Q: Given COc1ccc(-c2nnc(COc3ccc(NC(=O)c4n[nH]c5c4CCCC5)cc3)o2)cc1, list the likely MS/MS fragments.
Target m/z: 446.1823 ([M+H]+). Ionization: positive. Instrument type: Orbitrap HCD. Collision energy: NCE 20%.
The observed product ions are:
| m/z | rel. int. | ion |
|---|---|---|
| 446.1816 | 999 | C24H24N5O4+ |
| 167.0815 | 739 |  |
| 189.0657 | 503 | C10H9N2O2+ |
| 149.0708 | 471 | C8H9N2O+ |
| 298.1189 | 144 | C16H16N3O3+ |
| 135.0441 | 88 | C8H7O2+ |
| 257.1156 | 76 |  |
| 256.1082 | 59 | C14H14N3O2+ |
| 428.1720 | 55 | C24H22N5O3+ |
| 133.0646 | 46 |  |
| 309.1355 | 46 |  |
| 191.0817 | 46 | C10H11N2O2+ |
| 297.1357 | 41 |  |
| 337.1284 | 41 |  |
